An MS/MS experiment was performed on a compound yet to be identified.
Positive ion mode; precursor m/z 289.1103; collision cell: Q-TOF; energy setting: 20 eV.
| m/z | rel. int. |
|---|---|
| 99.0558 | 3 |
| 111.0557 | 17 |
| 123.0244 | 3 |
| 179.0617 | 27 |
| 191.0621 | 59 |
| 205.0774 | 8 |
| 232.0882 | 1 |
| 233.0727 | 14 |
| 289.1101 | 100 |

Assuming [M+H]+, subtracting the adduct gives 289.1103 - 1.0073 = 288.1030 Da for the neutral.
formula_candidates=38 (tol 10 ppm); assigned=C14H13FN4O2; error=+2.7 ppm; rdbe=10
Subformula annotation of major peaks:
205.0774 C11H10FN2O+, loss of C3H4N2O
191.0621 C10H8FN2O+, loss of C4H6N2O
179.0617 C9H8FN2O+, loss of C5H6N2O
111.0557 C5H7N2O+, loss of C9H7FN2O
99.0558 C4H7N2O+, loss of C10H7FN2O
We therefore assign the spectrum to Cc1noc(CCCc2nnc(-c3ccccc3F)o2)n1, a compound of formula C14H13FN4O2.
Remember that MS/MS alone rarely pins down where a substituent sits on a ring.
